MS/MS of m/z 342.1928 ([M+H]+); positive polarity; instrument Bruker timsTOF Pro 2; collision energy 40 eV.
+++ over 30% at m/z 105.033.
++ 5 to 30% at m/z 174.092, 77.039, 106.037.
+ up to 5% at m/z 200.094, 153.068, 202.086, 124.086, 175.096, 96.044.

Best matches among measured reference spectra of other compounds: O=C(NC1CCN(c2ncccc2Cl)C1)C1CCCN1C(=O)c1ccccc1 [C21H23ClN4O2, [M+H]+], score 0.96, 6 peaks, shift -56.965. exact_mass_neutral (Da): 341.1852. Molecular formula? C18H23N5O2. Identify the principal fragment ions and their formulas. 200.094 C10H10N5+, 174.092 C11H12NO+, 105.033 C7H5O+, 77.039 C6H5+. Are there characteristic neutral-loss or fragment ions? 105.033 = benzoyl; 77.039 = phenyl. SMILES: CC(C)n1cnnc1CNC(=O)C1CCCN1C(=O)c1ccccc1. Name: 1-benzoyl-N-{[4-(propan-2-yl)-4H-1,2,4-triazol-3-yl]methyl}pyrrolidine-2-carboxamide.
